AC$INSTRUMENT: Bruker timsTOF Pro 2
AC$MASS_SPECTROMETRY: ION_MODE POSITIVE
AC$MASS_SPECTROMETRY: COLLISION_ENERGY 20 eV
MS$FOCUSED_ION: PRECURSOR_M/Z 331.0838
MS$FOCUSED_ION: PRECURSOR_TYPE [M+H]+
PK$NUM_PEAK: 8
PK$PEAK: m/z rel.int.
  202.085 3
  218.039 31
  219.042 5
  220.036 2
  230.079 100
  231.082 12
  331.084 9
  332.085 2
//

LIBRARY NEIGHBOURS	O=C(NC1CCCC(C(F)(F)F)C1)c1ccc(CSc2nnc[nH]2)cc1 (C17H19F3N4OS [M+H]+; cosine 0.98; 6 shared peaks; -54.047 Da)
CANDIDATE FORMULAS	C9H19ClN4O5S (+0.2 ppm), C13H13F3N4OS (+0.9 ppm), C14H18O7S (-2.4 ppm), C10H15ClN8OS (-3.9 ppm), C10H11F5N4O3 (+4.2 ppm); 83 CHNOPSFCl formulas within 10 ppm
FORMULA	C13H13F3N4OS
PRECURSOR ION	C13H14F3N4OS+
FRAGMENTS	230.079 C11H11F3NO+; 218.039 C10H8N3OS+
GROUPS	amide, thioether, benzene ring, trifluoromethyl
SMILES	CN(CC(F)(F)F)C(=O)c1ccc(CSc2nnc[nH]2)cc1
